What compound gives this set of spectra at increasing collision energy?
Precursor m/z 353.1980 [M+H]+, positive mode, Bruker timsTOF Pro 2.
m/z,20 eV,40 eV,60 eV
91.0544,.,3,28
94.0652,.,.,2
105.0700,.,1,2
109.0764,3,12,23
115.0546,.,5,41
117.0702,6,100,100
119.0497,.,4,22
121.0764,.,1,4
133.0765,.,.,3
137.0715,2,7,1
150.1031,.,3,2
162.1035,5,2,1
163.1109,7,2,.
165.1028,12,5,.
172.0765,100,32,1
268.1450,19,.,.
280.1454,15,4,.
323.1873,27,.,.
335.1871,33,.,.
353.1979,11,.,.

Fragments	335.1871 C20H23N4O+; 323.1873 C19H23N4O+; 172.0765 C11H10NO+; 165.1028 C9H13N2O+; 109.0764 C6H9N2+; 91.0544 C7H7+
Formula	C20H24N4O2
Smiles	O1CCC(NCc2ncc(-c3ccc(C)cc3)o2)C1c1cn(C)nc1C
